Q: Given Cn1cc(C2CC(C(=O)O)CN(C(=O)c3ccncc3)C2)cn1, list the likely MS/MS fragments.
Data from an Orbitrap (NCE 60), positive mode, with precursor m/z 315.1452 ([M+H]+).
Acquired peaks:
> 147.0921|114
> 135.0557|85
> 121.0763|220
> 106.0652|74
> 106.0289|999
> 96.0444|98
> 95.0605|273
> 94.0652|84
> 80.0495|820
> 79.0417|268
> 78.0338|885
> 51.0230|95
